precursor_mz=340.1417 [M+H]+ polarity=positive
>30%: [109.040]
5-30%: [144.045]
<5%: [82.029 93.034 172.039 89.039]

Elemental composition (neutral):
C17H17N5O3
How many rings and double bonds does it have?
12
Molecular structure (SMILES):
Cn1cc(C(=O)N2CCNC(=O)C2Cc2nc3ccccc3o2)cn1
Annotated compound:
3-[(1,3-benzoxazol-2-yl)methyl]-4-(1-methyl-1H-pyrazole-4-carbonyl)piperazin-2-one
MS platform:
Bruker timsTOF Pro 2
Energy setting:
60 eV
CCS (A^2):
180.6
